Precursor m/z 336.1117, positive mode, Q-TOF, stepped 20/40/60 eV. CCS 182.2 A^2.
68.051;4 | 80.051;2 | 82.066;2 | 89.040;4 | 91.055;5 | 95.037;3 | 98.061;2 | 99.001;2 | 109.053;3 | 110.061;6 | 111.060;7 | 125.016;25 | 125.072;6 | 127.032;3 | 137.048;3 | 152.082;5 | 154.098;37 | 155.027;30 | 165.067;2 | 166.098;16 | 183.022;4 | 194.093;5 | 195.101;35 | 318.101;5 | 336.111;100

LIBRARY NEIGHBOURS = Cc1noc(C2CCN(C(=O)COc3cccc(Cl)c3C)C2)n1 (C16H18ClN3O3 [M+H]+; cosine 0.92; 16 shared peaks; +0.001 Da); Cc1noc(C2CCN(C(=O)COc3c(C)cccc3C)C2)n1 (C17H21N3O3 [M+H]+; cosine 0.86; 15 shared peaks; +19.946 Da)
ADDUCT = [M+H]+
NEUTRAL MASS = 335.1037
FORMULA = C16H18ClN3O3
FRAGMENTS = 318.101 C16H17ClN3O2+; 166.098 C8H12N3O+; 155.027 C8H8ClO+; 154.098 C7H12N3O+; 152.082 C7H10N3O+; 125.072 C6H9N2O+; 125.016 C7H6Cl+; 110.061 C6H8NO+
DIAGNOSTIC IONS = 125.016 = chlorobenzyl
SMILES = Cc1noc(C2CCN(C(=O)COc3ccc(Cl)cc3C)C2)n1
NAME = 2-(4-chloro-2-methylphenoxy)-1-[3-(3-methyl-1,2,4-oxadiazol-5-yl)pyrrolidin-1-yl]ethan-1-one
